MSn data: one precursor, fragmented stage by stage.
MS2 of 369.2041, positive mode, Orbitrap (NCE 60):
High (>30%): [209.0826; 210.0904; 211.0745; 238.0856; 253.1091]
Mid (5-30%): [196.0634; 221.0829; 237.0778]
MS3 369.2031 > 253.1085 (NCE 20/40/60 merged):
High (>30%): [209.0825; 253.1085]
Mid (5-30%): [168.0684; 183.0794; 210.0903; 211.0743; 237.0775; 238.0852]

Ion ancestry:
C19H25N6O2+ -(C5H12N2O)-> C14H13N4O+
In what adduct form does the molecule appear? [M+H]+
What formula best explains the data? C19H24N6O2
Ontology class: Organoheterocyclic compounds > Pyrrolotriazines > Pyrrolo2,1-f1,2,4triazines
Proposed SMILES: COc1cccc(Nc2ncnn3ccc(CN4CCC(N)C(O)C4)c23)c1
